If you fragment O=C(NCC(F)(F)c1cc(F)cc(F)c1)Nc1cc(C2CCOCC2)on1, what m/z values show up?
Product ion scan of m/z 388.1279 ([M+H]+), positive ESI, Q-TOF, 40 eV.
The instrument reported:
  79.056 (int. 54)
  81.071 (int. 54)
  83.050 (int. 53)
  98.061 (int. 49)
  108.082 (int. 32)
  109.066 (int. 117)
  111.056 (int. 54)
  127.036 (int. 309)
  134.041 (int. 31)
  139.088 (int. 36)
  145.027 (int. 50)
  154.047 (int. 842)
  165.066 (int. 39)
  169.098 (int. 698)
  172.038 (int. 47)
  174.053 (int. 472)
  195.037 (int. 38)
  195.078 (int. 1000)
  348.117 (int. 111)
  368.123 (int. 34)
CCS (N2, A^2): 194.8
